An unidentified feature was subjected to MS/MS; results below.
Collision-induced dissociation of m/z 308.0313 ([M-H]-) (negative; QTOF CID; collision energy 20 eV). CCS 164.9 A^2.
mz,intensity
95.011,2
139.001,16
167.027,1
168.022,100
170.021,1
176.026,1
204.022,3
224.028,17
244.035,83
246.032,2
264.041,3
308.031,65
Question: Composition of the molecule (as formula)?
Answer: C12H11ClF3NO3
Question: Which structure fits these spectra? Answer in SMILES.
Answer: Cc1ccc(C(=O)NC(CC(=O)O)C(F)(F)F)cc1Cl
Question: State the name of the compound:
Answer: 3-[(3-chloro-4-methylphenyl)formamido]-4,4,4-trifluorobutanoic acid
